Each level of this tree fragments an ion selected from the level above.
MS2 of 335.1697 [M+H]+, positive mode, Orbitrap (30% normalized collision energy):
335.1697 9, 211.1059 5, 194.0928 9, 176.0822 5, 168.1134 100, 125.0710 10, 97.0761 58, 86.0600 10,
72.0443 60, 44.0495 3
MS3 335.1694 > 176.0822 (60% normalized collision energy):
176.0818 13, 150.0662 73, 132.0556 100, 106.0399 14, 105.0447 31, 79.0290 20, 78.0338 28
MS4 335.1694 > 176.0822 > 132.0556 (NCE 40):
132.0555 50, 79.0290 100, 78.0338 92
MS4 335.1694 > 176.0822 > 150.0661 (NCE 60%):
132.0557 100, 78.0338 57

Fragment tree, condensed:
C14H22F3N4O2+ -(C5H12F3NO)-> C9H10N3O+ -(C2H4O)-> C7H6N3+
C14H22F3N4O2+ -(C5H12F3NO)-> C9H10N3O+ -(C2H2)-> C7H8N3O+
Question: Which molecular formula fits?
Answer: C14H21F3N4O2
Question: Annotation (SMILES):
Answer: CC(C)C(NC(=O)N1CCOC(c2ccnn2C)C1)C(F)(F)F
